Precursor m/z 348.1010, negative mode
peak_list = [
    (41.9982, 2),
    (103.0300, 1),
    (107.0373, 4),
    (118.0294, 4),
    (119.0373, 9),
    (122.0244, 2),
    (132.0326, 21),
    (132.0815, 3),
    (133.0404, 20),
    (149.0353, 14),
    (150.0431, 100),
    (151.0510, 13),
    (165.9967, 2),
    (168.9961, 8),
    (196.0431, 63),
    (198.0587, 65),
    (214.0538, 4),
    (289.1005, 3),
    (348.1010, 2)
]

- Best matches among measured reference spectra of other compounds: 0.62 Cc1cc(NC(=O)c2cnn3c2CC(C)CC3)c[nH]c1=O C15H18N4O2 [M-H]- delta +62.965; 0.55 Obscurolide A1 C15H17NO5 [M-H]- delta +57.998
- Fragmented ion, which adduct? [M-H]-
- What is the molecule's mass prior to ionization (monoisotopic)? 349.1096
- Formula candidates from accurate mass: C22H14F3N (+1.3 ppm), C16H19N3O4S (-3.9 ppm), C8H21ClFN7O3S (-4.7 ppm); 41 CHNOPSFCl formulas within 5 ppm
- Deduce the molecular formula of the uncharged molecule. C16H19N3O4S
- Elemental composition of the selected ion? C16H18N3O4S-
- Ontology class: Benzenoids > Benzene and substituted derivatives > Benzenesulfonamides
- In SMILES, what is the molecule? CN(C)Cc1ccc(S(=O)(=O)n2ccc(C=CC(=O)NO)c2)cc1
- Molecule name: Resminostat
- Which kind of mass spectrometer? Orbitrap ID-X
- CE: NCE 20%
